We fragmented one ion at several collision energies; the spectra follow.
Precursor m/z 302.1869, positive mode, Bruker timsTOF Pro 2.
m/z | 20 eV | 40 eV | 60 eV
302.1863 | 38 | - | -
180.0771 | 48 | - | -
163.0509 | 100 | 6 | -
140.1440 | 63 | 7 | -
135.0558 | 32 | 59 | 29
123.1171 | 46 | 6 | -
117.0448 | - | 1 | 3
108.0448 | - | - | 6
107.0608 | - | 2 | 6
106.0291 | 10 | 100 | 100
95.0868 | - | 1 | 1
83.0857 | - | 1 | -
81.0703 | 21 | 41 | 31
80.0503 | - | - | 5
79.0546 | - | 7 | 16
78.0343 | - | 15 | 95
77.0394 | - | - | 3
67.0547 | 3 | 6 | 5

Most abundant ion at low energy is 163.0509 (C8H7N2O2+); at high energy it is 106.0291 (C6H4NO+).
Q: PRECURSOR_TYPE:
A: [M+H-H2O]+
Q: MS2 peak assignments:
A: 180.0771 C8H10N3O2+, 163.0509 C8H7N2O2+, 140.1440 C9H18N+, 135.0558 C7H7N2O+, 123.1171 C9H15+, 106.0291 C6H4NO+, 81.0703 C6H9+, 79.0546 C6H7+
Q: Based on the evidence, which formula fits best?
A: C17H25N3O3
Q: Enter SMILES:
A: CC(O)(CNC(=O)CNC(=O)c1cccnc1)C1CCCCC1
